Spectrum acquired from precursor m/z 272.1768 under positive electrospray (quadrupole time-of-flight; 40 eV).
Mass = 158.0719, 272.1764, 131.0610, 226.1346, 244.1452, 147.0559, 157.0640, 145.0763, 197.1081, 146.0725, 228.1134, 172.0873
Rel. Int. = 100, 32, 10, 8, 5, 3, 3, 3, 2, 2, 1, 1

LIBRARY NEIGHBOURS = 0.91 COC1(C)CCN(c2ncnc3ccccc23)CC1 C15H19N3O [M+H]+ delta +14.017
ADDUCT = [M+H]+
FORMULA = C16H21N3O
NEUTRAL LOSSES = C2H4 (ethylene) to 244.1452, C2H6O (ethanol) to 226.1346
SMILES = CCOC1(C)CCN(c2ncnc3ccccc23)CC1
